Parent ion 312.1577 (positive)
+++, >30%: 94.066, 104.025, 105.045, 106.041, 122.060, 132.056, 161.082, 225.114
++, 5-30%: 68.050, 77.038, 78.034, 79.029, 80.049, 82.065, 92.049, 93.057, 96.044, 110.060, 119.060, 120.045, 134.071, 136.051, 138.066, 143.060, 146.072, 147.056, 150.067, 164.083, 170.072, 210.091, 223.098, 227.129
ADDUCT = [M+H]+
CANDIDATE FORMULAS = C14H22ClN5O (-2.8 ppm), C15H17N7O (+3.1 ppm), C16H22FNO4 (-9.2 ppm); 31 CHNOPSFCl formulas within 10 ppm
FORMULA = C15H17N7O
FRAGMENTS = 170.072 C10H8N3+; 161.082 C8H9N4+; 132.056 C7H6N3+; 119.060 C7H7N2+; 106.041 C5H4N3+; 105.045 C6H5N2+; 104.025 C5H2N3+; 92.049 C6H6N+
GROUPS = nitrile, pyrrolidine, pyrimidine
SMILES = CCc1nc(C#N)cc(N2CCC(c3cc(O)nc(N)n3)C2)n1
INSTRUMENT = Bruker timsTOF Pro 2
COLLISION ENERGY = 60 eV
CCS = 179.0
